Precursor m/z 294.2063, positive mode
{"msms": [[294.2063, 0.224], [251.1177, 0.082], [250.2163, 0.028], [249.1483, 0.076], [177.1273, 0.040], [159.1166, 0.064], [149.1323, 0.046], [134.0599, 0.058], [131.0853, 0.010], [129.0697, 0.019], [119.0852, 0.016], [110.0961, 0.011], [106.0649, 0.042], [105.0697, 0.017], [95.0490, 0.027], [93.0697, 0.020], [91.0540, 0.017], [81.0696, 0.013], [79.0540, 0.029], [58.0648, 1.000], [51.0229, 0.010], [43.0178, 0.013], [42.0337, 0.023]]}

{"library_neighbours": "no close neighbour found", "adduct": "[M+H]+", "formula": "C17H27NO3", "fragments": "249.1483 C15H21O3+; 159.1166 C12H15+; 58.0648 C3H8N+", "neutral_losses": "C2H7N (dimethylamine or ethylamine) to 249.1483", "smiles": "C1(CN(C)C)C(=O)OC2C1CCC(C)=CCCC1(C)OC21", "name": "DMAPT", "instrument": "Orbitrap ID-X, MSn scans merged into one pseudo-MS2", "collision_energy": "stepped or merged NCE 20/30/40/60"}
